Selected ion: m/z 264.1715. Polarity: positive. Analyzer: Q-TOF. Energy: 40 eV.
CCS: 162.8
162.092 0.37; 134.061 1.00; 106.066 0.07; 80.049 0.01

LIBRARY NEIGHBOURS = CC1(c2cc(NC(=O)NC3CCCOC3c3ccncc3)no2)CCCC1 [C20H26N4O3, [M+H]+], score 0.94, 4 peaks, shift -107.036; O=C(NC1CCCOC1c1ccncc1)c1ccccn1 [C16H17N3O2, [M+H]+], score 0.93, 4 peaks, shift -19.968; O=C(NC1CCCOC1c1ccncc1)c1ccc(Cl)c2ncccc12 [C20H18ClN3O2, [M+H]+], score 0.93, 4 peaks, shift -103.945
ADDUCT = [M+H]+
NEUTRAL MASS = 263.1634
CANDIDATE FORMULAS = C7H21N9S (+0.6 ppm), C12H26NO3P (-3.1 ppm), C14H21N3O2 (+3.2 ppm), C13H26ClNO2 (-3.7 ppm), C7H18FN9O (+9.1 ppm); 8 CHNOPSFCl formulas within 10 ppm
FORMULA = C14H21N3O2
PRECURSOR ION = C14H22N3O2+
FRAGMENTS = 162.092 C10H12NO+; 134.061 C8H8NO+; 106.066 C7H8N+
SMILES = CCC(N)C(=O)NC1CCCOC1c1ccncc1
NAME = (2S)-2-amino-N-[(2R,3S)-2-(pyridin-4-yl)oxan-3-yl]butanamide
